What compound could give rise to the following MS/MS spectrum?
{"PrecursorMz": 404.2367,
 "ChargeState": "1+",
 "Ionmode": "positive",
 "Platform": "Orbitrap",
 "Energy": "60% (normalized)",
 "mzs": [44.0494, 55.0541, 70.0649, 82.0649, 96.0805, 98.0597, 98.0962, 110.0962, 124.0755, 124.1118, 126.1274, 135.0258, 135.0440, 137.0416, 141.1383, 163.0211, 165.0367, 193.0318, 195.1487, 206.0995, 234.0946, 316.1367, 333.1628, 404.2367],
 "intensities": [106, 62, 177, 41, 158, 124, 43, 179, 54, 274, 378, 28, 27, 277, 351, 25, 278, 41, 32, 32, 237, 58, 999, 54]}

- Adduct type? [M+H]+
- What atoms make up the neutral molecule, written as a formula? C22H33N3O2S
- What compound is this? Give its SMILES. c12cc(C(=O)N3CCCC3)sc1CCC(C(=O)NCCC1CCN(C)CC1)C2
